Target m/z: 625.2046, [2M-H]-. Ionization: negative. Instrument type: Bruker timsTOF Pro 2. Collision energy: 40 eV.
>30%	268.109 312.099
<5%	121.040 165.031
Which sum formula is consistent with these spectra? C16H15N3O4. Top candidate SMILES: NC(=O)C(Cc1ccccc1)NC(=O)c1ccnc(C(=O)O)c1.
